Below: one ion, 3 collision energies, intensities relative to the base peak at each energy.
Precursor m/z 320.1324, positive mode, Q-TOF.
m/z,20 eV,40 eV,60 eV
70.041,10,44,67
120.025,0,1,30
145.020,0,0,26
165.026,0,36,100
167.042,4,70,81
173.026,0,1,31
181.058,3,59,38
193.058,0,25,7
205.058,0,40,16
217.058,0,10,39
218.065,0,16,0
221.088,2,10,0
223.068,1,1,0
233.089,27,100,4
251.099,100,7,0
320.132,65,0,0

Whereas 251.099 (C13H13F2N2O+) is the most intense fragment under gentle conditions, 165.026 (C8H3F2N2+) prevails under harsh ones.
{"adduct": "[M+H]+", "fragments": "251.099 C13H13F2N2O+, 233.089 C13H11F2N2+, 218.065 C12H8F2N2+, 217.058 C12H7F2N2+, 205.058 C11H7F2N2+, 193.058 C10H7F2N2+, 181.058 C9H7F2N2+, 167.042 C8H5F2N2+", "formula": "C15H15F2N5O", "smiles": "C1CN(c2c(F)cc(C#N)cc2F)CC(O)(Cn2ccnn2)C1", "name": "3,5-difluoro-4-{3-hydroxy-3-[(1H-1,2,3-triazol-1-yl)methyl]piperidin-1-yl}benzonitrile"}
